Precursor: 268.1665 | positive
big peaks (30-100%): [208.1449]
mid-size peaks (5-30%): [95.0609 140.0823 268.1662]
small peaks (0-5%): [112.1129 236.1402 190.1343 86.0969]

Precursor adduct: [M+H]+. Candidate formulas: C10H22FN3O4 (-0.8 ppm), C12H26ClNO3 (-3.4 ppm), C13H21N3O3 (+3.5 ppm), C13H21F4N (-6.7 ppm), C7H22N7O2P (+7.4 ppm); 10 CHNOPSFCl formulas within 10 ppm. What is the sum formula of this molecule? C13H21N3O3. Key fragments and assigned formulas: 208.1449 C11H18N3O+; 140.0823 C6H10N3O+; 95.0609 C5H7N2+. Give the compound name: methyl 3,3-dimethyl-2-[2-(1H-pyrazol-1-yl)propanamido]butanoate. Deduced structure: n1(C(C)C(=O)NC(C(=O)OC)C(C)(C)C)cccn1. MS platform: Bruker timsTOF Pro 2. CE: 20 eV.
